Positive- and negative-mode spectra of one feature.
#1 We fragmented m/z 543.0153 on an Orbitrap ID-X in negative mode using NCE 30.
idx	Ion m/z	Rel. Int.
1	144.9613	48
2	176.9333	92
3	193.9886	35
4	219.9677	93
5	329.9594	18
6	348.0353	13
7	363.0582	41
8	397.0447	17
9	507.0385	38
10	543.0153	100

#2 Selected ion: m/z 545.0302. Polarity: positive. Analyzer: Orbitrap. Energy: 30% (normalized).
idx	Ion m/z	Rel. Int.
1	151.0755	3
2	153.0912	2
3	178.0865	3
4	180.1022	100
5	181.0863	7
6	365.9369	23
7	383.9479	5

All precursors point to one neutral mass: 544.0226 from 543.0153 as [M-H]-; 544.0229 from 545.0302 as [M+H]+.
Candidate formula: C23H17Cl2F3N2O4S. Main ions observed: from the [M+H]+ precursor, 365.9369 C13H5Cl2F3NO2S+, 180.1022 C10H14NO2+, 178.0865 C10H12NO2+. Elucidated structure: COc1cc2c(cc1OC)CN(C(=O)c1c(Sc3c(Cl)cccc3Cl)cc(C(F)(F)F)[nH]c1=O)C2.
